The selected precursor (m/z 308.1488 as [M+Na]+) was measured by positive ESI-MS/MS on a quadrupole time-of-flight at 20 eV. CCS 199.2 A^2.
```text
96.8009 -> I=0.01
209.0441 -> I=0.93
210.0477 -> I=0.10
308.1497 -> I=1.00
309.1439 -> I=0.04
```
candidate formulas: C15H19N5O (+2.2 ppm), C14H23NO5 (+6.9 ppm), C10H25FN3O3P (-7.6 ppm), C11H25ClFN3O2 (-8.3 ppm), C9H24ClN5O3 (+9.9 ppm); 15 CHNOPSFCl formulas within 10 ppm
formula: C15H19N5O
fragments: 209.0441 C9H6N4NaO+
groups: urea, pyridine, piperidine, pyrazole
smiles: CC1CCN(C(=O)Nc2ccc(-n3cccn3)nc2)CC1
